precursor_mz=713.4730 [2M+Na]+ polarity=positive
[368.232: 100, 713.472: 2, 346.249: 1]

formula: C20H31N3O2
instrument: Bruker timsTOF Pro 2
collision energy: 20/40/60 eV combined
ccs: 280.0
